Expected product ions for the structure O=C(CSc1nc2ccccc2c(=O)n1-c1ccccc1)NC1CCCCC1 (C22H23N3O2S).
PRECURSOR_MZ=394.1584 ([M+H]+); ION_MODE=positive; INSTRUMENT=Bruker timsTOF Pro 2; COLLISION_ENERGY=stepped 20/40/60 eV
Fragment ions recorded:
dominant [> 30 %]	295.054 [C16H11N2O2S+], 132.045
intermediate [5–30 %]	267.059 [C15H11N2OS+], 148.022, 394.158 [C22H24N3O2S+], 297.052, 162.001 [C8H4NOS+]
minor [≤ 5 %]	77.039 [C6H5+], 150.001, 104.050, 105.034
CCS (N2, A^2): 200.6
